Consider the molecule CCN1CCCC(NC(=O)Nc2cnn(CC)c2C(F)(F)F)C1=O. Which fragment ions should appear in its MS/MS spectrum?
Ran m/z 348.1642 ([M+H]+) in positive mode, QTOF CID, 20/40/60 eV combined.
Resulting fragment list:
	143.1189; 100 "C7H15N2O+"
	169.0979; 57 "C8H13N2O2+"
	98.0972; 48 "C6H12N+"
	125.1080; 10 "C7H13N2+"
	348.1645; 5 "C14H21F3N5O2+"
	70.0662; 5 "C4H8N+"
	180.0747; 3 "C6H9F3N3+"
	158.0166; 3 "C5H2F2N3O+"
	141.1029; 3 "C7H13N2O+"
Ion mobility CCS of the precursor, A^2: 174.4
